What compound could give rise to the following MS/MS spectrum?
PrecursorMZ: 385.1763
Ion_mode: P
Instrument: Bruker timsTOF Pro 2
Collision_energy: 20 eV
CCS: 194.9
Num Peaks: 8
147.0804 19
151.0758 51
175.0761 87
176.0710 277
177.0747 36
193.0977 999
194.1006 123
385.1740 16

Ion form [M+H]+; neutral M computed as 385.1763 - 1.0073 = 384.1690.
My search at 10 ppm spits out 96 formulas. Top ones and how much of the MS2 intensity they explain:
C14H24N8O3S -0.5 ppm, 100%
C21H24N2O5 +1.3 ppm, 100%
C18H25FN2O6 -1.7 ppm, 100%
C14H21F5N6O -1.8 ppm, 100%
Tied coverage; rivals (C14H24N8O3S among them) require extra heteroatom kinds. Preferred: C21H24N2O5, +1.3 ppm, RDBE 11.
Diagnostic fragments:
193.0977 C10H13N2O2+, loss of C11H12O3
176.0710 C10H10NO2+, loss of C11H15NO3
175.0761 C11H11O2+, loss of C10H14N2O3
151.0758 C9H11O2+, loss of C12H14N2O3
Q: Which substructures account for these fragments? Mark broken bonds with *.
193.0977 *NC(=O)c1cc2c([nH]c1=O)CCCC2
176.0710 *C(=O)c1cc2c([nH]c1=O)CCCC2
175.0761 *C(=O)CC(*)(C)c1cccc(OC)c1
Result: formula C21H24N2O5, SMILES COc1cccc(C(C)(CC(=O)O)NC(=O)c2cc3c([nH]c2=O)CCCC3)c1
